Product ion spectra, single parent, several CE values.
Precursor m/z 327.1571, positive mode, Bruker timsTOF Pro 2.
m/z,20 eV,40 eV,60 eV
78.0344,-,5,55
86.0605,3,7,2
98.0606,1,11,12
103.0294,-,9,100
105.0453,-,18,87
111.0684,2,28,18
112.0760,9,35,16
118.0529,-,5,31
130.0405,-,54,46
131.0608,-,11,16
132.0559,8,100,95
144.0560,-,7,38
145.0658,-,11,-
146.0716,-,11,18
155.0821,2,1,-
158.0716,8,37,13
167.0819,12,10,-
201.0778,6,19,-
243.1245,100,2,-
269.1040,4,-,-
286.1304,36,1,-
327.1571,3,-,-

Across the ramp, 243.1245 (C13H15N4O+) is the base peak at the low end and 103.0294 (C6H3N2+) at the high end.
Selected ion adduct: [M+H]+. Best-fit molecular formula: C16H18N6O2. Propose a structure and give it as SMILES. Cc1noc(C2COCCN2C2CN(c3cccnc3C#N)C2)n1.
